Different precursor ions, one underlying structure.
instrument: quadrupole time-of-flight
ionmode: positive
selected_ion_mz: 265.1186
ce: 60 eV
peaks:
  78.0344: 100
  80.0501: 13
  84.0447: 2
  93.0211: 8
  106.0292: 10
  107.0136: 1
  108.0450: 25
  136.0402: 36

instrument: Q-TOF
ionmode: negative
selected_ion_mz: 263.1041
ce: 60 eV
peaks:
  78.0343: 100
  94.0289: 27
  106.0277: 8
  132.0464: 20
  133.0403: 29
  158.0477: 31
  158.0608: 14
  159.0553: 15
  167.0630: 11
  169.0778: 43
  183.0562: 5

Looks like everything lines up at 264.1113 from 265.1186 as [M+H]+, 264.1114 from 263.1041 as [M-H]- neutral.
Q: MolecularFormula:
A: C13H16N2O4
Q: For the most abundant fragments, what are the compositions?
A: from the [M+H]+ precursor, 136.0402 C7H6NO2+; 108.0450 C6H6NO+; 106.0292 C6H4NO+; 80.0501 C5H6N+; 78.0344 C5H4N+
Q: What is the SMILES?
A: COc1ncccc1C(=O)NC1(C(=O)O)CCCC1
